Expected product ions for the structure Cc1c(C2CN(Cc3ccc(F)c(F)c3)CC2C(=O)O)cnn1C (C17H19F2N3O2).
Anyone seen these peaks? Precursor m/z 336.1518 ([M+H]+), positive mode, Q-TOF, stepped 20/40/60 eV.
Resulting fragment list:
mz:101.0201 int:5; mz:109.0767 int:6; mz:127.0360 int:100 C7H5F2+; mz:156.0625 int:8 C8H8F2N+; mz:181.0978 int:18 C9H13N2O2+; mz:307.1256 int:5 C16H17F2N2O2+; mz:318.1422 int:5 C17H18F2N3O+; mz:336.1519 int:66 C17H20F2N3O2+
